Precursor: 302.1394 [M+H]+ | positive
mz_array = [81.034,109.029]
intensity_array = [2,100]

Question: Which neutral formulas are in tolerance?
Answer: C12H22F3NO2S (-0.7 ppm), C17H19NO4 (+2.4 ppm), C9H23N3O6S (+4.5 ppm), C8H24N5O3PS (-5.4 ppm), C11H24ClNO6 (+9.7 ppm); 31 CHNOPSFCl formulas within 10 ppm
Question: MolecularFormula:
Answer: C17H19NO4
Question: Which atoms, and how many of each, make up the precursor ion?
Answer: C17H20NO4+
Question: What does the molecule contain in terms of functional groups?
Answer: ester; amide; methoxy; benzene ring; furan
Question: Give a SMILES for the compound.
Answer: COC(=O)CCN(C(=O)c1ccoc1C)c1ccccc1C
Question: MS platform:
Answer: Bruker timsTOF Pro 2
Question: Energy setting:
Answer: 60 eV
Question: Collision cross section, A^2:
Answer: 164.1
